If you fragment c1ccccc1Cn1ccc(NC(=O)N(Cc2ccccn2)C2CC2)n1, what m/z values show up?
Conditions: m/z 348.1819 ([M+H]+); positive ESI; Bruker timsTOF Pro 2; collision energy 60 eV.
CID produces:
Strong: 91.054 [C7H7+],92.050 [C6H6N+]. Medium: 65.039,93.057 [C6H7N+],117.058 [C8H7N+]. Weak: 132.081 [C9H10N+].
Collision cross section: 186.4
